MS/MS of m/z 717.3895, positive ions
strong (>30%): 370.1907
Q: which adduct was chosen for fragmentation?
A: [2M+Na]+
Q: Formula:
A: C19H26FN3O2
Q: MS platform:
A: Bruker timsTOF Pro 2
Q: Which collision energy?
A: 20/40/60 eV combined
Q: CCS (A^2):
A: 250.0
